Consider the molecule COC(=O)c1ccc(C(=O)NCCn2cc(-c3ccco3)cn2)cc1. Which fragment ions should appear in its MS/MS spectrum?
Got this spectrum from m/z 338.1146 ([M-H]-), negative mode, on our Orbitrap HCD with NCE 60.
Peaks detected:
61.9878 5
95.0496 16 C6H7O-
105.0453 4 C6H5N2-
132.0319 7 C7H4N2O-
133.0400 100 C7H5N2O-
